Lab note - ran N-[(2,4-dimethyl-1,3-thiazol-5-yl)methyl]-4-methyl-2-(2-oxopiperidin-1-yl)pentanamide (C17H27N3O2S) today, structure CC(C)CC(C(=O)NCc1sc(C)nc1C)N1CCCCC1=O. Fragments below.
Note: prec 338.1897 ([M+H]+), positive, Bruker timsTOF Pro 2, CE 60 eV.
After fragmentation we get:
over 30%: [84.081 [C5H10N+], 126.038 [C6H8NS+], 98.097 [C6H12N+], 112.076 [C6H10NO+], 85.011, 100.076 [C5H10NO+]]
5 to 30%: [126.092 [C7H12NO+], 82.065 [C5H8N+], 168.139 [C10H18NO+], 140.144 [C9H18N+], 70.066 [C4H8N+], 114.038 [C5H8NS+]]
up to 5%: [69.070 [C5H9+], 97.089 [C6H11N+], 141.049 [C6H9N2S+]]
